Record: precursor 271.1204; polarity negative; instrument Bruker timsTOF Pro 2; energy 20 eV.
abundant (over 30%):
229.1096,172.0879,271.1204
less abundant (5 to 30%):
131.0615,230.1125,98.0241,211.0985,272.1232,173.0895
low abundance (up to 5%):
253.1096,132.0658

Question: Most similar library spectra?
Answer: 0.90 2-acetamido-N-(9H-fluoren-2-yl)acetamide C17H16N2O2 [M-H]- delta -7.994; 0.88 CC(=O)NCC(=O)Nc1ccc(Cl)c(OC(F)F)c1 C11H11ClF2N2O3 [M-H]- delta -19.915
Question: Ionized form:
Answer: [M-H]-
Question: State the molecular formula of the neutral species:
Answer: C14H16N4O2
Question: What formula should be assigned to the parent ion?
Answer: C14H15N4O2-
Question: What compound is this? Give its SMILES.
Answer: CC(=O)NCC(=O)Nc1ccccc1-n1nccc1C
